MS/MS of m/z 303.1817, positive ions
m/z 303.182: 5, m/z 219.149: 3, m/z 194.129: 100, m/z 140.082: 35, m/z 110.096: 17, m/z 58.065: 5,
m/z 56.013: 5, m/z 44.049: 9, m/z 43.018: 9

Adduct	[M+H]+
Neutral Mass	302.1743
Formula	C16H22N4O2
Fragments	219.149 C13H19N2O+, 194.129 C10H16N3O+, 140.082 C6H10N3O+, 110.096 C7H12N+, 58.065 C3H8N+, 44.049 C2H6N+, 43.018 C2H3O+
Groups	tertiary amine, pyridine, piperidine
Name	2-methyl-6-({1-[(5-methyl-1,2,4-oxadiazol-3-yl)methyl]piperidin-3-yl}methoxy)pyridine
Smiles	Cc1cccc(OCC2CCCN(Cc3noc(C)n3)C2)n1
Instrument	Orbitrap ID-X, MSn scans merged into one pseudo-MS2
Collision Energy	NCE 20/30/40/60 merged
